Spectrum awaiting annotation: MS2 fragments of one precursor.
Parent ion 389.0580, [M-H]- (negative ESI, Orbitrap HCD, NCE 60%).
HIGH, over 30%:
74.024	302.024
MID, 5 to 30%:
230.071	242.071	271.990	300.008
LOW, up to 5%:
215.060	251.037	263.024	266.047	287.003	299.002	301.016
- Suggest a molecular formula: C18H16Cl2N4O2
- Propose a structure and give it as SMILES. Nc1ccc(-c2cc(Cl)c(Cl)c3[nH]c4c(c23)CN(C(=O)CO)CC4)cn1
